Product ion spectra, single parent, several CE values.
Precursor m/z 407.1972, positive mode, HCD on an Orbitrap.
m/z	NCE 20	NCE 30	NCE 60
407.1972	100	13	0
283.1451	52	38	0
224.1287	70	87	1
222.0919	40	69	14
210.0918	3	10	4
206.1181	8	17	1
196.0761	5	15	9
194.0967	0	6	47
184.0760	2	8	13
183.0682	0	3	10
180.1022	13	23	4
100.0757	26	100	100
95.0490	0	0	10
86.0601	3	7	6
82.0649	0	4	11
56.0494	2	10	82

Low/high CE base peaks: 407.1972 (C24H27N2O4+) / 100.0757 (C5H10NO+).
Which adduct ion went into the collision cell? [M+H]+
Which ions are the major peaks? 283.1451 C17H19N2O2+, 224.1287 C12H18NO3+, 222.0919 C15H12NO+, 206.1181 C12H16NO2+, 196.0761 C13H10NO+, 194.0967 C14H12N+, 184.0760 C12H10NO+, 180.1022 C10H14NO2+
What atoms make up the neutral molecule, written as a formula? C24H26N2O4
What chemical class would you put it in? Organoheterocyclic compounds > Indoles and derivatives > Carbazoles
Proposed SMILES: C(Oc1cccc2[nH]c3ccccc3c12)C(O)CNCCOc1ccccc1OC
Proposed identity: carvedilol
